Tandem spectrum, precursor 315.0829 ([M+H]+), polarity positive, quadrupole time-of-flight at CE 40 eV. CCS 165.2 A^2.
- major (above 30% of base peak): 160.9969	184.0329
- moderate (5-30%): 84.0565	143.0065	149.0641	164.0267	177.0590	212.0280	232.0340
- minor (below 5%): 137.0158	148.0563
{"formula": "C13H13ClF2N4O", "smiles": "Cc1nncn1CCNC(=O)C(F)(F)c1cccc(Cl)c1", "name": "2-(3-chlorophenyl)-2,2-difluoro-N-[2-(3-methyl-4H-1,2,4-triazol-4-yl)ethyl]acetamide"}
